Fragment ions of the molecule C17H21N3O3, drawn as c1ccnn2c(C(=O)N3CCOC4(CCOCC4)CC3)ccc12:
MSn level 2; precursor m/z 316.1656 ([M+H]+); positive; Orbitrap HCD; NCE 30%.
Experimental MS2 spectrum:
145.0395[100]
154.1225[6]
163.0500[11]
206.0924[6]
218.0924[2]
316.1652[3]
